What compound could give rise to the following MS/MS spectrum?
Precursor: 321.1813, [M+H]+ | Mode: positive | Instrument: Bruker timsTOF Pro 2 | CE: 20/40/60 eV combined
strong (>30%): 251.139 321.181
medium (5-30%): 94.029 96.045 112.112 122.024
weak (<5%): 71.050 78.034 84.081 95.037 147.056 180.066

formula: C17H24N2O4
smiles: CC1(C)CN(C(=O)c2ccnc(OC3CCOC3)c2)CCCO1
